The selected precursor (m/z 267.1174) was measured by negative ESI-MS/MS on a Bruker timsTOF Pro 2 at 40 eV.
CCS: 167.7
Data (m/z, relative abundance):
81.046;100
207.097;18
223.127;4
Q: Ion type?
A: [M-H]-
Q: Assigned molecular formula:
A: C13H20N2O2S
Q: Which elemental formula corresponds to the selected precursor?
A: C13H19N2O2S-
Q: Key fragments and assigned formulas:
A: 223.127 C12H19N2S-; 207.097 C11H15N2S-; 81.046 C4H5N2-
Q: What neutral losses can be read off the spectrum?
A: CO2 (carbon dioxide) to 223.127
Q: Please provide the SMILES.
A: CSCC1CCC(C(=O)O)(n2cc(C)cn2)CC1
